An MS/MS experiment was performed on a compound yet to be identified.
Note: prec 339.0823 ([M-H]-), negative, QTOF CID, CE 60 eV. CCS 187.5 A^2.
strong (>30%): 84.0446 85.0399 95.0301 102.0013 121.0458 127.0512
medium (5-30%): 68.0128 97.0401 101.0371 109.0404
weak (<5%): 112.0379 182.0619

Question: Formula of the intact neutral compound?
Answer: C15H17FN2O4S
Question: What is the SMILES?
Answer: CC(=O)N1CSCC1C(=O)NC(CC(=O)O)c1ccc(F)cc1
